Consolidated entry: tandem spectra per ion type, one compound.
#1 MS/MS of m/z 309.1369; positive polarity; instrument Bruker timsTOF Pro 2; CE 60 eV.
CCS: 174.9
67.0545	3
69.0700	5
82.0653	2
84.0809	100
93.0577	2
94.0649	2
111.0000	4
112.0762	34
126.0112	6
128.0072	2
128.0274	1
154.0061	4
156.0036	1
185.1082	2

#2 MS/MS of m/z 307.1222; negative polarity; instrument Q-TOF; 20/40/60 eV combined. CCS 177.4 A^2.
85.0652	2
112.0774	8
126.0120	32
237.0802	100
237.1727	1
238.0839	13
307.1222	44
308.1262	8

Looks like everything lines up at 308.1296 from 309.1369 as [M+H]+, 308.1295 from 307.1222 as [M-H]- neutral.
1. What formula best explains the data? C16H21ClN2O2
2. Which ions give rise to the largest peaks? from the [M+H]+ precursor, 126.0112 C6H5ClN+; 112.0762 C6H10NO+; 111.0000 C6H4Cl+; 84.0809 C5H10N+; 69.0700 C5H9+
3. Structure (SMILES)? CCCC(=O)N1CCCC(C(=O)Nc2cccc(Cl)c2)C1
4. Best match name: 1-butanoyl-N-(3-chlorophenyl)piperidine-3-carboxamide
